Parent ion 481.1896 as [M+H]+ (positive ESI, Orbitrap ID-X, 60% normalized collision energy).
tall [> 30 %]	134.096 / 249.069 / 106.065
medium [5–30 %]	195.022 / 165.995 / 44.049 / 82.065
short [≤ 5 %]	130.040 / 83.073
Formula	C25H28N4O4S
Name	1-(4-CYANOBENZENESULFONYL)-N-[1-OXO-1-(1,2,3,4-TETRAHYDROQUINOLIN-1-YL)PROPAN-2-YL]PIPERIDINE-4-CARBOXAMIDE
Smiles	CC(NC(=O)C1CCN(S(=O)(=O)c2ccc(C#N)cc2)CC1)C(=O)N1CCCc2ccccc21
